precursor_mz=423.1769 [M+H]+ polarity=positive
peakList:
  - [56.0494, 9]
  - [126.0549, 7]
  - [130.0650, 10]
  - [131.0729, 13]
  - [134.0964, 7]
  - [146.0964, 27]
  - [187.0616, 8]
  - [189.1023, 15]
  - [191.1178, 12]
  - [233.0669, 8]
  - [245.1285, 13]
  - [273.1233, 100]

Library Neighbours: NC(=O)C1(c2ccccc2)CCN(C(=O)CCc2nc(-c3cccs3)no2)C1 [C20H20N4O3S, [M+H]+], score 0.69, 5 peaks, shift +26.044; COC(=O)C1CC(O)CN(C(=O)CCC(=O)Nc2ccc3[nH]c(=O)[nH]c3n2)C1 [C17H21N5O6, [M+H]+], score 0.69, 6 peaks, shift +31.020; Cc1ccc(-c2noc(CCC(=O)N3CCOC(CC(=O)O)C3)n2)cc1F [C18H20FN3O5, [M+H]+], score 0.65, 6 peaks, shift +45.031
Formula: C21H22N6O4
Smiles: Cc1ccc(N2CCN(C(=O)CCC(=O)Nc3ccc4[nH]c(=O)[nH]c4n3)CC2=O)cc1
Instrument: Orbitrap ID-X, MSn scans merged into one pseudo-MS2
Collision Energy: stepped or merged NCE 15/20/40/60
